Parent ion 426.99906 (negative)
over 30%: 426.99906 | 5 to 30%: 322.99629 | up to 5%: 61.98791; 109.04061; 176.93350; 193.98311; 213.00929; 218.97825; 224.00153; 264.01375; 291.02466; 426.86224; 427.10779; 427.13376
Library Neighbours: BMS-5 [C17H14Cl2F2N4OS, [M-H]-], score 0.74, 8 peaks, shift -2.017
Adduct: [M-H]-
Candidate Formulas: C13H10ClF4N4O4P (-0.2 ppm), C13H14Cl2F4O7 (+2.5 ppm), C14H9FN4O9S (-2.5 ppm), C17H17Cl2F3OS2 (+3.1 ppm), C17H12Cl2F2N4OS (-3.2 ppm); 165 CHNOPSFCl formulas within 5 ppm
Formula: C17H12Cl2F2N4OS
Groups: amide, benzene ring, pyrazole, thiazole, aryl chloride
Smiles: O=C(Nc1ncc(-c2cc(C(F)F)nn2-c2c(Cl)cccc2Cl)s1)C1CC1
Name: BMS-3
Instrument: Orbitrap ID-X, MSn scans merged into one pseudo-MS2
Collision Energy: stepped or merged NCE 20/30/40/60
